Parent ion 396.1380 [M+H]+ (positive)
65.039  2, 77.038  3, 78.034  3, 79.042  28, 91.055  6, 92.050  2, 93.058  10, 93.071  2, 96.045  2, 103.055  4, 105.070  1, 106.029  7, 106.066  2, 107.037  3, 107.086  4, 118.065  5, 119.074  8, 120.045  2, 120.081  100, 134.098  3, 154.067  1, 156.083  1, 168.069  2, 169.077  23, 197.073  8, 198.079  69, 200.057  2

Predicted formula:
C21H21N3O3S
Major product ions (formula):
198.079 C12H10N2O+; 120.081 C8H10N+; 79.042 C5H5N+
Can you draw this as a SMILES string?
CC(C)c1ccc(NS(=O)(=O)c2ccc(NC(=O)c3ccncc3)cc2)cc1
Which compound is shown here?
N-(4-{[4-(propan-2-yl)phenyl]sulfamoyl}phenyl)pyridine-4-carboxamide
Which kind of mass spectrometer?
Bruker timsTOF Pro 2
Energy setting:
60 eV
CCS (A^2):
192.4
